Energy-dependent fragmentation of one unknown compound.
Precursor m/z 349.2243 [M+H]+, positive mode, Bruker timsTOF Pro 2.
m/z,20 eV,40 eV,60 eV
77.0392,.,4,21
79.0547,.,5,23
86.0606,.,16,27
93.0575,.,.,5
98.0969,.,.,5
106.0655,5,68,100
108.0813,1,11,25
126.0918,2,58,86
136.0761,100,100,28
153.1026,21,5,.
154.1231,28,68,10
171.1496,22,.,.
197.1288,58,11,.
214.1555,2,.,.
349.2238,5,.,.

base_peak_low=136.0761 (C8H10NO+); base_peak_high=106.0655 (C7H8N+)
{"formula": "C18H28N4O3", "smiles": "CCC(CCNC(=O)NCc1ccc(C)nc1OC)N1CCCC1=O"}
